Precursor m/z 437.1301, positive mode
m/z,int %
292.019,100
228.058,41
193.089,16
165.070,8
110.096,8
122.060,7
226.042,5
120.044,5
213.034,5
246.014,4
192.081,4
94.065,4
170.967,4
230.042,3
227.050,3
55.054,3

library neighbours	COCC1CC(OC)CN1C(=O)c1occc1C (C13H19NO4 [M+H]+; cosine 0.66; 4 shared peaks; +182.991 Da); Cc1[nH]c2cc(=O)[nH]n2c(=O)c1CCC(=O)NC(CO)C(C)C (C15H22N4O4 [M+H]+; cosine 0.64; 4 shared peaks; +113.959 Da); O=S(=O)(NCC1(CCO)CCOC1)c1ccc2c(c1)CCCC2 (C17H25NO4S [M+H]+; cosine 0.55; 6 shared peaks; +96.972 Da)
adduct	[M+H]+
neutral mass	436.1224
candidate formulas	C10H21ClF3N10O2P (+0.2 ppm), C21H25ClN2O4S (+1.1 ppm), C24H22Cl2N4 (+1.5 ppm), C22H21ClN6S (-2.0 ppm); 130 CHNOPSFCl formulas within 5 ppm
formula	C21H25ClN2O4S
fragments	292.019 C14H11ClNO2S+, 228.058 C14H11ClN+, 165.070 C13H9+
class	Lipids and lipid-like molecules > Fatty Acyls > Fatty acids and conjugates
name	Tianeptine
smiles	C(CCCNC1c2ccccc2N(C)S(=O)(=O)c2cc(Cl)ccc21)CCC(=O)O
instrument	Orbitrap ID-X
collision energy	stepped or merged NCE 20/30/60
